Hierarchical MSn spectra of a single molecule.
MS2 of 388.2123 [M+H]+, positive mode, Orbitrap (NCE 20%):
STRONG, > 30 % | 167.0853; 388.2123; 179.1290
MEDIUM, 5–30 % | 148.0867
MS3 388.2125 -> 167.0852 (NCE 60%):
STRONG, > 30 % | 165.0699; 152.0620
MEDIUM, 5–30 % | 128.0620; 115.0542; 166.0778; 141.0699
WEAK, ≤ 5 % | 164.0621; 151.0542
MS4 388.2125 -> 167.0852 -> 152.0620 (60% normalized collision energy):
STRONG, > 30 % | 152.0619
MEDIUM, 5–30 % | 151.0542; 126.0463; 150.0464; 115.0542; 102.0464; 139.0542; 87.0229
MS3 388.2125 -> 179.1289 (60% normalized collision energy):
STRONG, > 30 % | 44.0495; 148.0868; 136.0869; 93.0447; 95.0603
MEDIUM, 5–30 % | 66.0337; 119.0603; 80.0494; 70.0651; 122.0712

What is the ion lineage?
C23H26N5O+ -(C10H15N5O)-> C13H11+ -(CH3)-> C12H8+
C23H26N5O+ -(C14H11NO)-> C9H15N4+
1. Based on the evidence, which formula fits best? C23H25N5O
2. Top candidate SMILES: Cc1ccc(N2CC(N(C)C(=O)NC(c3ccccc3)c3ccccc3)C2)nn1
3. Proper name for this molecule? 1-(diphenylmethyl)-3-methyl-3-[1-(6-methylpyridazin-3-yl)azetidin-3-yl]urea
